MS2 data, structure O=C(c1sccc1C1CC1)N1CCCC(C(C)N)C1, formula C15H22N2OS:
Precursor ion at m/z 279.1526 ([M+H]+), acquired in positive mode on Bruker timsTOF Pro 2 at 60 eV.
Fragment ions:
# 0-5%
109.011 [C6H5S+]; 121.011 [C7H5S+]; 122.019 [C7H6S+]; 151.022 [C8H7OS+]
# 5-30%
97.011 [C5H5S+]
# 30-100%
77.039; 79.055 [C6H7+]; 123.027 [C7H7S+]
